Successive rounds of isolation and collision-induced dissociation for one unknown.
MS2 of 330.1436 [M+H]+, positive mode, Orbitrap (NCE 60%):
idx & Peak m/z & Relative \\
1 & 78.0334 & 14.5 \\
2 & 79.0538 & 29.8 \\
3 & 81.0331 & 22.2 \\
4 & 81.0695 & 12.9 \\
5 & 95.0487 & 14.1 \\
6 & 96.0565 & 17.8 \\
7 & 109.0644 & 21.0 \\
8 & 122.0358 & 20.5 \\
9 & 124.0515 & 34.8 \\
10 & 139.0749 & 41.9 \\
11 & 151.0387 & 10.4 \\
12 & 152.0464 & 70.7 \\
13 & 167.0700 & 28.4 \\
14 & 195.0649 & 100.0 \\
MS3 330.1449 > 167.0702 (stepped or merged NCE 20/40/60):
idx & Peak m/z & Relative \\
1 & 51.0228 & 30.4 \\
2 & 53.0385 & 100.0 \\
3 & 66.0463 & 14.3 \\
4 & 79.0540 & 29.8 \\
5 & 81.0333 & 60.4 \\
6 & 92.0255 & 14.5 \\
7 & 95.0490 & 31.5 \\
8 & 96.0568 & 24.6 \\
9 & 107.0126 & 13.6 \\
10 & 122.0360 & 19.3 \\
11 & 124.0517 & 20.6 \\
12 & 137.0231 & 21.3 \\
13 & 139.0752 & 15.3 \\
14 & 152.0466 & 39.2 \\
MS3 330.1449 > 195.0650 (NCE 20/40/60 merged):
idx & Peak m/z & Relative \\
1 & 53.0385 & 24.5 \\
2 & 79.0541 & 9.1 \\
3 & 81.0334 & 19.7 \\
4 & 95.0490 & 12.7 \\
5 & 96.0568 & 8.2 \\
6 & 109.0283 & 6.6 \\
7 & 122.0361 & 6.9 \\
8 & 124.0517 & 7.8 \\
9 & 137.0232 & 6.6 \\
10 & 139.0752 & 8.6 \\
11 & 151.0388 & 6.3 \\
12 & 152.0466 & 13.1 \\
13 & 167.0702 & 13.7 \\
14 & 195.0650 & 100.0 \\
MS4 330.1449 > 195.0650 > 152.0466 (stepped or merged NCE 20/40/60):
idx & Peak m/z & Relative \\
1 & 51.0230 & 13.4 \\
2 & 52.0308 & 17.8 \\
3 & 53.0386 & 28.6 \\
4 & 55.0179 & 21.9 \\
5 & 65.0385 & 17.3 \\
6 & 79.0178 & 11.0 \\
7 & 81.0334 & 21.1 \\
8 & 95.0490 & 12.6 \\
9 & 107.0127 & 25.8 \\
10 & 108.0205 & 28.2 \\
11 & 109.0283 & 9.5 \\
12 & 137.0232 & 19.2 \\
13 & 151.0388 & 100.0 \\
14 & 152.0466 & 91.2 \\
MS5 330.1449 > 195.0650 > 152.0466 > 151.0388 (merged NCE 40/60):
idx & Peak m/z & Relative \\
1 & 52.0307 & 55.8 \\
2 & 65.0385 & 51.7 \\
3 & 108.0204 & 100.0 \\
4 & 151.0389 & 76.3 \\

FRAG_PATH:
C17H20N3O4+ -(C8H9N3O)-> C9H11O3+
C17H20N3O4+ -(C7H9N3)-> C10H11O4+ -(C2H3O)-> C8H8O3+ -(H)-> C8H7O3+
What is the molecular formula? C17H19N3O4. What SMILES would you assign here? COc1cc(C(=O)NN=C(C)c2cccnc2)cc(OC)c1OC.
